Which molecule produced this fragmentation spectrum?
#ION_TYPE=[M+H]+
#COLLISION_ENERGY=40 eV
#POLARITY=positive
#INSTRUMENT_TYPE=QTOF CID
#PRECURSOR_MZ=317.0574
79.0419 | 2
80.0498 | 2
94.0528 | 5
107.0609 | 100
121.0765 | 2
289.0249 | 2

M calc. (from [M+H]+): 317.0574 - 1.0073 = 316.0501 Da
Tolerance 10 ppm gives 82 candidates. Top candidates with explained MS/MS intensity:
C16H13FN2S2 -0.9 ppm, 100%
C12H10F2N2O6 -1.8 ppm, 100%
C15H9FN2O5 +1.8 ppm, 100%
C13H11F3N2O2S +2.5 ppm, 100%
Tie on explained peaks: C13H11F3N2O2S vs C16H13FN2S2. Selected C13H11F3N2O2S at +2.5 ppm, RDBE 8.
Here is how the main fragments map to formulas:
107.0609 C6H7N2+, loss of C7H5F3O2S
94.0528 C5H6N2+, loss of C8H6F3O2S
Substructure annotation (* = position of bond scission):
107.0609 *CN(*)c1ccncc1
94.0528 *N(*)c1ccncc1
Answer: C13H11F3N2O2S, c1c(S(=O)(=O)N(CC)c2ccncc2)cc(F)c(F)c1F
